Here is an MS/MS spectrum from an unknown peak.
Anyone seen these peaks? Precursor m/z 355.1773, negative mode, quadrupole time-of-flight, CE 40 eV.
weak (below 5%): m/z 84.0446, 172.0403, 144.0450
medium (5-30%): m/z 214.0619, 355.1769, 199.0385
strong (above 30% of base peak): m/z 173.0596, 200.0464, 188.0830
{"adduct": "[M-H]-", "formula": "C19H24N4O3", "name": "N-[3-(2-methoxyphenyl)-1H-pyrazol-5-yl]-3-methyl-2-(2-oxopyrrolidin-1-yl)butanamide", "smiles": "COc1ccccc1-c1cc(NC(=O)C(C(C)C)N2CCCC2=O)n[nH]1"}
